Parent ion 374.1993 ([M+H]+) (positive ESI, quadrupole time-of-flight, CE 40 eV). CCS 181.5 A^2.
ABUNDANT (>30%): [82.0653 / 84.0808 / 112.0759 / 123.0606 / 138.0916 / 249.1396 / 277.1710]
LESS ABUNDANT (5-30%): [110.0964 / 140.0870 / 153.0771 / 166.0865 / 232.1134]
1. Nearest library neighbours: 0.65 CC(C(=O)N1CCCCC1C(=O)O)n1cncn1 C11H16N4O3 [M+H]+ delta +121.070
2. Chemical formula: C19H24FN5O2
3. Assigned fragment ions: 277.1710 C16H22FN2O+, 138.0916 C8H12NO+, 82.0653 C5H8N+
4. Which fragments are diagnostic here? 84.0808 = tetrahydropyridinium (piperidine type)
5. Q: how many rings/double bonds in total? 10
6. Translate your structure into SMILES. C1CN(C(=O)C(C)n2cncn2)CCC1C(=O)NCCc1ccccc1F
